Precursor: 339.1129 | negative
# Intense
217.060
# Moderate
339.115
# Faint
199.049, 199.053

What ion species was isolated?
[M-H]-
Uncharged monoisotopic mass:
340.1199
Possible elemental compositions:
C17H16F4N2O (+0.9 ppm), C9H20F4N4O3S (+2.8 ppm), C7H20ClF3N8S (+8.7 ppm), C13H21FO9 (+9.5 ppm); 72 CHNOPSFCl formulas within 10 ppm
Neutral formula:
C17H16F4N2O
Determine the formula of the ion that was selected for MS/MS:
C17H15F4N2O-
Identify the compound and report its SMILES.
O=C(CNc1cccc(C(F)(F)F)c1)NCCc1ccc(F)cc1
Instrument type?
Bruker timsTOF Pro 2
Energy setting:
20 eV
CCS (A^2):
181.4
